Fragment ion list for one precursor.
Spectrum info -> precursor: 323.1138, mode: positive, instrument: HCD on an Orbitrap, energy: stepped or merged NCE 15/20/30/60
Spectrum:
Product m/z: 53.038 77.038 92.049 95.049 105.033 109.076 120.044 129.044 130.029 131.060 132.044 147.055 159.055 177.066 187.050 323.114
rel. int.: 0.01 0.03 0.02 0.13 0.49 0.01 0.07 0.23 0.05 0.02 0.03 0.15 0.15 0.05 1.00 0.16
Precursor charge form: [M+H]+. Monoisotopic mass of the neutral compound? 322.1066. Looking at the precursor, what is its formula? C17H15N4O3+. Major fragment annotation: 187.050 C10H7N2O2+; 159.055 C9H7N2O+; 147.055 C8H7N2O+; 129.044 C8H5N2+; 105.033 C7H5O+. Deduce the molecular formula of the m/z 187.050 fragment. C10H7N2O2+. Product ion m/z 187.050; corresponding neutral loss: C7H8N2O. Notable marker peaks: 105.033 = benzoyl; 77.038 = phenyl. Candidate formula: C17H14N4O3. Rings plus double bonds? 13. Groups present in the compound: amide, benzene ring, pyrimidine. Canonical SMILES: O=C(Cn1cnc2ccccc2c1=O)NNC(=O)c1ccccc1.
